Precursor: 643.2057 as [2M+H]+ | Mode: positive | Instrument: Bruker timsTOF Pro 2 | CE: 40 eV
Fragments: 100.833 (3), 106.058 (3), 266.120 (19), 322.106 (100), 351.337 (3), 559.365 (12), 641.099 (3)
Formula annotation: C14H15F4NO3
What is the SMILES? COc1cc(F)c(C(=O)N2CCC(O)(C(F)F)CC2)c(F)c1
